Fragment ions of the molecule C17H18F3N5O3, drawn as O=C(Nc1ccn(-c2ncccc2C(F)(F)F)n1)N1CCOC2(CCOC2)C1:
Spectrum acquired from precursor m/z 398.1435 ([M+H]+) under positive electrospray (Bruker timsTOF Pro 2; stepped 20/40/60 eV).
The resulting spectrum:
S, 30-100%	235.043	255.049	398.143
M, 5-30%	83.050	144.102	215.037
W, 0-5%	74.060	170.082
